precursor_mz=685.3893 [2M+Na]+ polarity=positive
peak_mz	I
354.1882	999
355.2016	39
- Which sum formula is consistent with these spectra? C17H25N5O2
- Instrument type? Bruker timsTOF Pro 2
- Which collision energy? 20 eV
- Collision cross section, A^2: 281.8
